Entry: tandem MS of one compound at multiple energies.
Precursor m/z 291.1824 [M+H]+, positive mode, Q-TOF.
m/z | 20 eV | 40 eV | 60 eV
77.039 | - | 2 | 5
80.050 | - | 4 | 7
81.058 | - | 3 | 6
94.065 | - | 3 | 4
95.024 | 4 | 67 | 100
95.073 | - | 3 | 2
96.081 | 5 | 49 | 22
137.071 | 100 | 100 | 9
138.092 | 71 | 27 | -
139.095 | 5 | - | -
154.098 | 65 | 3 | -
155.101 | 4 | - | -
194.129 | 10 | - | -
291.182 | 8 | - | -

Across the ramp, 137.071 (C7H9N2O+) is the base peak at the low end and 95.024 (C4H3N2O+) at the high end.
Formula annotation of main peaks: 194.129 C10H16N3O+; 154.098 C7H12N3O+; 138.092 C8H12NO+; 137.071 C7H9N2O+; 96.081 C6H10N+; 95.024 C4H3N2O+. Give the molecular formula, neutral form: C15H22N4O2. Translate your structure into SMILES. Cc1noc(C)c1C(C)(C)NC(=O)c1ccn(C(C)C)n1.
